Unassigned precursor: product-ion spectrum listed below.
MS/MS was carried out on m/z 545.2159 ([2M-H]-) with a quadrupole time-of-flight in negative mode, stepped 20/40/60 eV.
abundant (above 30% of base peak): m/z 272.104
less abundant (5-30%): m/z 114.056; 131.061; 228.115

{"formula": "C14H15N3O3", "smiles": "O=C(O)C1CCN(C(=O)Cn2ncc3ccccc32)C1"}
